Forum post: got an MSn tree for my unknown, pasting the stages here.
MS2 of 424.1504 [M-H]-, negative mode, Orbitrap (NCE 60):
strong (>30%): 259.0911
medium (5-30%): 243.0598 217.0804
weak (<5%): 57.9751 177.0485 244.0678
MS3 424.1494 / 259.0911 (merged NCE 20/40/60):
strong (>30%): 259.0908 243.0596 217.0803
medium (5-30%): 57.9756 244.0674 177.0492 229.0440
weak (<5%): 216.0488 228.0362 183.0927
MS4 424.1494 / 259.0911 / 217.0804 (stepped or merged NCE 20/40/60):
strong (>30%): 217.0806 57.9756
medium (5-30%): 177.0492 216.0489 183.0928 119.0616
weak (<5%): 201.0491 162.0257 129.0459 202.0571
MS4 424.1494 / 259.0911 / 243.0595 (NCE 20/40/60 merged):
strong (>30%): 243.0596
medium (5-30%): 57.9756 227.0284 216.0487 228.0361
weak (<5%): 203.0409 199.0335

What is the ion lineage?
C23H23FN3O2S-, minus C9H8FNO gives C14H15N2OS-, minus C2H2O gives C12H13N2S-
C23H23FN3O2S-, minus C9H8FNO gives C14H15N2OS-, minus CH4 gives C13H11N2OS-
formula	C23H24FN3O2S
smiles	C(CSc1nc2c(c(CC)c1C#N)C(=O)CC(C)(C)C2)C(=O)Nc1ccc(F)cc1
